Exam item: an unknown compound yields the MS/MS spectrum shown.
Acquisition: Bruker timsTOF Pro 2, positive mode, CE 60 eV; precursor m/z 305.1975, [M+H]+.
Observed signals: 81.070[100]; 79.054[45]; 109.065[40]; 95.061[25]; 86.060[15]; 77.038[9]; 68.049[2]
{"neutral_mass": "304.1899", "precursor_ion": "C16H25N4O2+", "fragments": "109.065 C7H9O+; 95.061 C5H7N2+; 86.060 C4H8NO+; 81.070 C6H9+; 79.054 C6H7+", "formula": "C16H24N4O2", "rdbe": "7", "groups": "amide, lactam, imidazole", "smiles": "Cn1cnc(CNC(=O)C2CCCCC2N2CCCC2=O)c1"}
